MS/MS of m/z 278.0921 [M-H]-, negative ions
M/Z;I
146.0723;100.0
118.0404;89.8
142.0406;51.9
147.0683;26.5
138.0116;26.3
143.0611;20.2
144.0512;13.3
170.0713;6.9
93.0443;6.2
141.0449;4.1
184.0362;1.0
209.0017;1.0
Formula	C11H13F4N3O
Fragments	146.0723 C8H8N3-, 118.0404 C6H4N3-, 93.0443 C5H5N2-
Rdbe	5
Smiles	O=C(NCC(F)(F)C(F)F)c1[nH]nc2c1CCCC2
Instrument	Bruker timsTOF Pro 2
Collision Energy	60 eV
Ccs	178.1
